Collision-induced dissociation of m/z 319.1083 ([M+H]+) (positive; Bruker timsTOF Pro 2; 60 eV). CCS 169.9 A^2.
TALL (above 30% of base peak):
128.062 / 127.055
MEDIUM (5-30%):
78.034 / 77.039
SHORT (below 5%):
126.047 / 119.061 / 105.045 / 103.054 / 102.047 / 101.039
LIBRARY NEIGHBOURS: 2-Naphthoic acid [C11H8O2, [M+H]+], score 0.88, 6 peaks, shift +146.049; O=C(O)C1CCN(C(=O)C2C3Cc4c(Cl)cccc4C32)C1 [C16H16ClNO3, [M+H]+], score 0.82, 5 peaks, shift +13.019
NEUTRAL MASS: 318.1004
FORMULA: C19H14N2O3
PRECURSOR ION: C19H15N2O3+
FRAGMENTS: 128.062 C10H8+; 127.055 C10H7+; 126.047 C10H6+; 102.047 C8H6+; 77.039 C6H5+
SMILES: O=C(OCCC#Cc1ccccc1)c1cnc2ccccn2c1=O
NAME: 4-phenylbut-3-yn-1-yl 4-oxo-4H-pyrido[1,2-a]pyrimidine-3-carboxylate
